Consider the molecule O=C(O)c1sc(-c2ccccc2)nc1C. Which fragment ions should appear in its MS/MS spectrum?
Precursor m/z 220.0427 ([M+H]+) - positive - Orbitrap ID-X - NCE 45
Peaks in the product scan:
220.043	69	C11H10NO2S+
202.032	2	C11H8NOS+
176.053	100	C10H10NS+
174.037	5	C10H8NS+
121.011	7
104.049	57
73.010	89
70.995	17
44.979	46
